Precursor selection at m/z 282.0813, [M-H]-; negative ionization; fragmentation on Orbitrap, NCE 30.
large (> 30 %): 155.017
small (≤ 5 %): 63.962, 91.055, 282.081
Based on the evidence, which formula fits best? C13H17NO4S. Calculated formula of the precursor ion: C13H16NO4S-. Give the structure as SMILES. Cc1ccc(S(=O)(=O)N2CCCCC2C(=O)O)cc1.
